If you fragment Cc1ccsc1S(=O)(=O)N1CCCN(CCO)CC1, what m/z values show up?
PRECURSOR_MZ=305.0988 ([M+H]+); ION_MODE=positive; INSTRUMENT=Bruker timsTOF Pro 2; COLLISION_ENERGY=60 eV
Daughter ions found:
**+++, 30-100%** 68.0501 [C4H6N+]; 70.0657 [C4H8N+]; 82.0657 [C5H8N+]; 84.0811 [C5H10N+]; 85.0112 [C4H5S+]; 96.0813 [C6H10N+]; 97.0111 [C5H5S+]; 113.1079 [C6H13N2+]
CCS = 163.2
